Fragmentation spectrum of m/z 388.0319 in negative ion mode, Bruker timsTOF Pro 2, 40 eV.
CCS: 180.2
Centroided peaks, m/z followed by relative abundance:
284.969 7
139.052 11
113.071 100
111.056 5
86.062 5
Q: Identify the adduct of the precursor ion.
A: [M+HCOO]-
Q: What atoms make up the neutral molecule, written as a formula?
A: C13H15BrFN3O2
Q: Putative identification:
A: 2-({[(3-bromo-5-fluorophenyl)methyl]carbamoyl}amino)-N-(prop-2-en-1-yl)acetamide
Q: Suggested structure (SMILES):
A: N(CC=C)C(=O)CNC(=O)NCc1cc(F)cc(Br)c1
